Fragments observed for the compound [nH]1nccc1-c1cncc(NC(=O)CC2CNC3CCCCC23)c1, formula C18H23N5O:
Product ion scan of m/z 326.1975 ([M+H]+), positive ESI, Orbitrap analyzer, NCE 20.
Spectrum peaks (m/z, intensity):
326.198 100 C18H24N5O+
309.171 14 C18H21N4O+
297.171 9 C17H21N4O+
166.123 3 C10H16NO+
161.082 34 C8H9N4+
